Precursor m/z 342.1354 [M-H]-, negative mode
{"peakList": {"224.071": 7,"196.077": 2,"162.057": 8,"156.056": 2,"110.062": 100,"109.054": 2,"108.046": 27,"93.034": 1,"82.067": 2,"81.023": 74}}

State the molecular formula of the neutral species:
C19H21NO5
Can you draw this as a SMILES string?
Cc1oc(CNC(=O)C2CCCOC2c2ccccc2)cc1C(=O)O
What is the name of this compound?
2-methyl-5-{[(2-phenyloxan-3-yl)formamido]methyl}furan-3-carboxylic acid
Instrument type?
Bruker timsTOF Pro 2
Which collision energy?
60 eV
Collision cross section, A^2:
186.1
